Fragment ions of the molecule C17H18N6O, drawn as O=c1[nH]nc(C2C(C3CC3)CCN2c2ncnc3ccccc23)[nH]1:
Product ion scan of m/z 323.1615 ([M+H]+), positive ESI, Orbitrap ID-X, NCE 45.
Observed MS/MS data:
93.070 75
131.060 77
136.051 52
146.071 541
158.071 999
172.087 53
178.098 130
323.161 111
